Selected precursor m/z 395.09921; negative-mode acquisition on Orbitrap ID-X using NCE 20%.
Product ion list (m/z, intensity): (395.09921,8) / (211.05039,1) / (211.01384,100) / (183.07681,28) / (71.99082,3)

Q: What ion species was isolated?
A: [M-H]-
Q: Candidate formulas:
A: C22H21ClN2OS (+0.4 ppm), C17H18F2N4O3S (-0.7 ppm), C14H25ClF4N2S2 (-4.8 ppm); 95 CHNOPSFCl formulas within 5 ppm
Q: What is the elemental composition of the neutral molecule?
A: C17H18F2N4O3S
Q: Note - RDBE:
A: 10
Q: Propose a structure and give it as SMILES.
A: C1(C(N)=O)CC(OC)CN1CC(=O)Nc1nc(-c2ccc(F)c(F)c2)cs1
